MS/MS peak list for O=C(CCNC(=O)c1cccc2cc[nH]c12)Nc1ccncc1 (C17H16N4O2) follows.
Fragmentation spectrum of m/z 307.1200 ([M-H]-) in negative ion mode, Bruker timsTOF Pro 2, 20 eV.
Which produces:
major, > 30 %	159.057 [C9H7N2O-], 147.057 [C8H7N2O-]
moderate, 5–30 %	307.121 [C17H15N4O2-], 141.046 [C9H5N2-]
minor, ≤ 5 %	93.046 [C5H5N2-]
CCS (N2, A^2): 170.5
